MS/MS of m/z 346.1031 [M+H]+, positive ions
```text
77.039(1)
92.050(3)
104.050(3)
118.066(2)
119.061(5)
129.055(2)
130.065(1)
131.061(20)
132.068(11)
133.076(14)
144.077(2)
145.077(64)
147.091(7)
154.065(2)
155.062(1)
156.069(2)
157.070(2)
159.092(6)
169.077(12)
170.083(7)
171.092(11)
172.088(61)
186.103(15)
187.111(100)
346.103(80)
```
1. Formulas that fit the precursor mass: C18H20NO2PS (+1.7 ppm), C17H16FN3O2S (+3.2 ppm), C14H20ClF4NS (+5.0 ppm), C9H15ClF3N7O2 (+8.8 ppm); 83 CHNOPSFCl formulas within 10 ppm
2. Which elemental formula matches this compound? C17H16FN3O2S
3. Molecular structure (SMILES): Cc1cc(C)n(-c2ccccc2NS(=O)(=O)c2ccccc2F)n1
4. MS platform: Bruker timsTOF Pro 2
5. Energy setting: stepped 20/40/60 eV
6. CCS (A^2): 170.2
